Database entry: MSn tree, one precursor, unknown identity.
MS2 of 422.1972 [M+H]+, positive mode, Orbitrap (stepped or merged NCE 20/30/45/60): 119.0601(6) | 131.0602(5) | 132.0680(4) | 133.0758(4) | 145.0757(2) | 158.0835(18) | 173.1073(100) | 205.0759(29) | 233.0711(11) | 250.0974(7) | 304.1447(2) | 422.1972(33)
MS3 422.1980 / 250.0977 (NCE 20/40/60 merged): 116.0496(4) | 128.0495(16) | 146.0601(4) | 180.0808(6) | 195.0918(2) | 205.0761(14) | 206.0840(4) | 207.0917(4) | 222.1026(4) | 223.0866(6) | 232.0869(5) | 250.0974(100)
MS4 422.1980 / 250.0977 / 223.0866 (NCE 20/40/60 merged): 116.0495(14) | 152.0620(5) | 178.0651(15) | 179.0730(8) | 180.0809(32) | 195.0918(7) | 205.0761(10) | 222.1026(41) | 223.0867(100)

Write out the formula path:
C26H24N5O+, minus C11H12N2 gives C15H12N3O+, minus CHN gives C14H11N2O+
1. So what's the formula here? C26H23N5O
2. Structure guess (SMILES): CC(C)C(NC(=O)c1cc(-c2cccnc2)nc2ccccc12)c1nc2ccccc2[nH]1
